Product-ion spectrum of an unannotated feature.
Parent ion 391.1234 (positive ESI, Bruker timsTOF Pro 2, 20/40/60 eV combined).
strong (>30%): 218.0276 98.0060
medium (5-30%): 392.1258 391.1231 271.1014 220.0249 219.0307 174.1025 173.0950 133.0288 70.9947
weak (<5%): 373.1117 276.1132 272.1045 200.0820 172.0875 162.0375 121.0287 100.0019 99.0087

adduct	[M+H]+
neutral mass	390.1150
precursor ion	C21H19N4O2S+
fragments	271.1014 C14H15N4S+, 218.0276 C11H8NO2S+, 98.0060 C4H4NS+
formula	C21H18N4O2S
rdbe	15
groups	amide, benzene ring, pyrazole, thiazole
smiles	n1(-c2ccccc2)cc(C)c(NC(=O)c2ccccc2OCc2cscn2)n1
name	N-(4-methyl-1-phenyl-1H-pyrazol-3-yl)-2-[(1,3-thiazol-4-yl)methoxy]benzamide
